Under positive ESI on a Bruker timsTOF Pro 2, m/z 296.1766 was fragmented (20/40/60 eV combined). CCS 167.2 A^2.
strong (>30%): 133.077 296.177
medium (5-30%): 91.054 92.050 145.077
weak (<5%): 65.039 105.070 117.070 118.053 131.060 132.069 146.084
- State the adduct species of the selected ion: [M+H]+
- What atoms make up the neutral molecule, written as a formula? C18H21N3O
- Predicted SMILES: Cc1cccn2c(CNC(CO)Cc3ccccc3)cnc12
